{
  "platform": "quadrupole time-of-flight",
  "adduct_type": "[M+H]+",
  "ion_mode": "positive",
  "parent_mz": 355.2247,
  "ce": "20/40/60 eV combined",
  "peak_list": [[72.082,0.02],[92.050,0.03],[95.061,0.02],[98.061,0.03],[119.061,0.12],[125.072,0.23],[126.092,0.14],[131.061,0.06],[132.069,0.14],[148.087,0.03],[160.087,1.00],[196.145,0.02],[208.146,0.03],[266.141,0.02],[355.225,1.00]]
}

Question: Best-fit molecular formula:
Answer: C19H26N6O
Question: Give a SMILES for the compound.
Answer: CCN1CCOC(CNc2nc3ccccc3n2C)C1c1ccnn1C
